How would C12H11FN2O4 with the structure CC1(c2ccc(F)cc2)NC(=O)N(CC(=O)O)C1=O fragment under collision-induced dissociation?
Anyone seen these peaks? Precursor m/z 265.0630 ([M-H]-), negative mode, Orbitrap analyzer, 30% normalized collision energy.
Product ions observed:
s (> 30 %): 206.050 [C10H7FN2O2-], 221.073 [C11H10FN2O2-] | m (5–30 %): 84.009 [C3H2NO2-], 164.052 [C9H7FNO-], 207.058 [C10H8FN2O2-], 265.064 [C12H10FN2O4-] | w (≤ 5 %): 40.019 [C2H2N-], 41.998 [CNO-], 98.012 [C3H2N2O2-], 136.057 [C8H7FN-], 162.036 [C9H5FNO-], 193.078 [C10H10FN2O-]
